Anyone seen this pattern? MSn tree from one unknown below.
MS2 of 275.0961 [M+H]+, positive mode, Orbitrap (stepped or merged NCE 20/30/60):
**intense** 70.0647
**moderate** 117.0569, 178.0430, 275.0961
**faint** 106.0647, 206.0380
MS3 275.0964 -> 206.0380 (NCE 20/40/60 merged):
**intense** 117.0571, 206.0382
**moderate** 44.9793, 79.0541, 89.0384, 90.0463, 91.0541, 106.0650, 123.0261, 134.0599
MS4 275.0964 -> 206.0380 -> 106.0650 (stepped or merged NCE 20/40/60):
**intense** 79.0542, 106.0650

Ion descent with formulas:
C13H15N4OS+ -(C4H7N)-> C9H8N3OS+
formula: C13H14N4OS
smiles: O=C(Nc1snnc1-c1ccccc1)C1CCCN1
